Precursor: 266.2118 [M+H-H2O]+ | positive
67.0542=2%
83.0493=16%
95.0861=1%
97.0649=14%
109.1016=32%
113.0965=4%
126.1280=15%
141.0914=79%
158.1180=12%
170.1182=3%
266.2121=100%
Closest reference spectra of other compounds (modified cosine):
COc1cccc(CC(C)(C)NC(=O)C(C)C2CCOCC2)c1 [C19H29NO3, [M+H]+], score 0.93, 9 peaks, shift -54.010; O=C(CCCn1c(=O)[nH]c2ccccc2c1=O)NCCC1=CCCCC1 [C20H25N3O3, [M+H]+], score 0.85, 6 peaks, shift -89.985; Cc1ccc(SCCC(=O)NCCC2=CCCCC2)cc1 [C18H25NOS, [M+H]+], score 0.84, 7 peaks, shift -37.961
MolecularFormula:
C16H29NO3
Any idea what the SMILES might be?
CC(C(=O)NCC1(C)CCCCC1O)C1CCOCC1
Title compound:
N-[(2-hydroxy-1-methylcyclohexyl)methyl]-2-(oxan-4-yl)propanamide
Instrument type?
Bruker timsTOF Pro 2
Which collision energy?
20 eV
CCS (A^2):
164.1
